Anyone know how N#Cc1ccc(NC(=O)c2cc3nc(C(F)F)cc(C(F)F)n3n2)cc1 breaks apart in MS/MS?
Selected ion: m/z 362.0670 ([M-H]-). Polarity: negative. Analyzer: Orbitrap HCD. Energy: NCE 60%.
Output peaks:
strong (>30%): 151.0100 158.0146 218.0329
medium (5-30%): 65.0138 138.0086 178.0208
weak (<5%): 50.0029 74.0028 82.0090 107.0041
